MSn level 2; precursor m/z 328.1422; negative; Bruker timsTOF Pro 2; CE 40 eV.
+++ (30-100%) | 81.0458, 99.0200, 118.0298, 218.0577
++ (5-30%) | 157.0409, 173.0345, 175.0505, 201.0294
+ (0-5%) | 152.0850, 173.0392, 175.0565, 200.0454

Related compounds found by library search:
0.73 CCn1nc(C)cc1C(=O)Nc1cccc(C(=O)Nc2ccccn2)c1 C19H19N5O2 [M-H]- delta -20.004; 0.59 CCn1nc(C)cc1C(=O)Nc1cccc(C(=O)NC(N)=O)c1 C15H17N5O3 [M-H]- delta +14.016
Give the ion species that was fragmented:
[M-H]-
Anyone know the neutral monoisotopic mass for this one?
329.1488
Assigned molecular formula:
C16H19N5O3
Molecular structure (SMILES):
CCn1nc(C)cc1C(=O)Nc1cccc(C(=O)NCC(N)=O)c1
What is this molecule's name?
N-{3-[(carbamoylmethyl)carbamoyl]phenyl}-1-ethyl-3-methyl-1H-pyrazole-5-carboxamide
